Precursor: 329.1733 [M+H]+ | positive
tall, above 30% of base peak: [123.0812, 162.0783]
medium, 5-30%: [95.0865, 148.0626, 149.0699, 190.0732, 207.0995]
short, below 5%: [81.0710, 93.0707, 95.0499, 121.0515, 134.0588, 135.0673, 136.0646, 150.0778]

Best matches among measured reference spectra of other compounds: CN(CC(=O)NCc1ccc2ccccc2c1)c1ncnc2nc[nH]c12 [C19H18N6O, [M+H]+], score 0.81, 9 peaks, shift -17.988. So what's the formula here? C16H20N6O2. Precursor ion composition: C16H21N6O2+. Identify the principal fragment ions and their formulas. 207.0995 C8H11N6O+, 162.0783 C7H8N5+, 123.0812 C8H11O+. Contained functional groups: amide, furan, imidazole, pyrimidine. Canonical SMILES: Cc1cc(C(C)NC(=O)CN(C)c2ncnc3nc[nH]c23)c(C)o1. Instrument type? Bruker timsTOF Pro 2. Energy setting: 40 eV. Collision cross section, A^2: 182.6.
